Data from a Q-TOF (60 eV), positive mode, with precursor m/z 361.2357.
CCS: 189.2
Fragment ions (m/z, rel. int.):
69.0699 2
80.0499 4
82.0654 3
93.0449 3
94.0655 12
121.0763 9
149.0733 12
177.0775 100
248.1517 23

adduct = [M+H]+
fragments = 248.1517 C12H18N5O+, 177.0775 C8H9N4O+, 121.0763 C7H9N2+, 94.0655 C6H8N+, 80.0499 C5H6N+
formula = C18H28N6O2
groups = amide, aniline nitrogen, pyrrolidine
smiles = CC1(C(N)=O)CCN(c2nnc(C(=O)N3CCCC3)n2CCC2CC2)C1
